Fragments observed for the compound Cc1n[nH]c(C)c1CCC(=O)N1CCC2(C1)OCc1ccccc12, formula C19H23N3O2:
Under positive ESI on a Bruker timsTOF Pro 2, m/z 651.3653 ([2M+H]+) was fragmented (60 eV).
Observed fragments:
(176.1075,100%) <C11H14NO+>, (326.1871,69%) <C19H24N3O2+>, (158.0976,48%) <C11H12N+>, (131.0864,35%) <C10H11+>, (109.0782,13%) <C6H9N2+>
